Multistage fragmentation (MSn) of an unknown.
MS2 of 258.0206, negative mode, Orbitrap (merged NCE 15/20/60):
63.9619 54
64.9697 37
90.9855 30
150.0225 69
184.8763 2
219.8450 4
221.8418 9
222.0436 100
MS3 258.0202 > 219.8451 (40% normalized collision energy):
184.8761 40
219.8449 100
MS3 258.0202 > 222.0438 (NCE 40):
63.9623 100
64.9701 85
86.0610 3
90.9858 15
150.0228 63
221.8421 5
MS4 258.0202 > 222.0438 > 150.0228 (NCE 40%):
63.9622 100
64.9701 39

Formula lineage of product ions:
C7H13ClNO5S- -(ClH)-> C7H12NO5S- -(C3H4O2)-> C4H8NO3S-
1. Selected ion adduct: [M+Cl]-
2. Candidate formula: C7H13NO5S
3. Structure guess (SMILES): O=C(O)CCS(=O)(=O)N1CCOCC1
